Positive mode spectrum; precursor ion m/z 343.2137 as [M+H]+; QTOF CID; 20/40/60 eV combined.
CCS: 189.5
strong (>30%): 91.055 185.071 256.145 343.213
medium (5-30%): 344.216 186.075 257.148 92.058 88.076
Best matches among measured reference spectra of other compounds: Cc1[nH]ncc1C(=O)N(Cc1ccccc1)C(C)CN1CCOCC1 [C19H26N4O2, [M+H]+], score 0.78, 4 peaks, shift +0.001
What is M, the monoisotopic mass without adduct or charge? 342.2056
Possible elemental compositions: C13H32Cl2N6 (-0.4 ppm), C11H28ClFN8O (+1.6 ppm), C19H26N4O2 (+2.5 ppm), C12H23FN10O (+7.0 ppm), C17H25F3N4 (+9.6 ppm); 33 CHNOPSFCl formulas within 10 ppm
Determine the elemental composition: C19H26N4O2
Proposed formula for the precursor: C19H27N4O2+
What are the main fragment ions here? 256.145 C15H18N3O+; 185.071 C11H9N2O+; 91.055 C7H7+; 88.076 C4H10NO+
Is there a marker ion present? 91.055 = benzyl/tropylium
What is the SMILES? CC(C)(CNC(=O)c1cnn(Cc2ccccc2)c1)N1CCOCC1
